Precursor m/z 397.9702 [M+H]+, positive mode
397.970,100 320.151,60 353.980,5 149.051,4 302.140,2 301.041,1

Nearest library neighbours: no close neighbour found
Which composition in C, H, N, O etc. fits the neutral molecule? C15H10BrClFN3O2
Annotate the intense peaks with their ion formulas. 353.980 C14H11BrClFN3+; 149.051 C8H6FN2+
Name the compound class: Benzoic acids and derivatives
Propose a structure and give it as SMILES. Cn1cnc2c(F)c(Nc3ccc(Br)cc3Cl)c(C(=O)O)cc21
Which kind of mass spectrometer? Orbitrap ID-X
Collision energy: NCE 20%
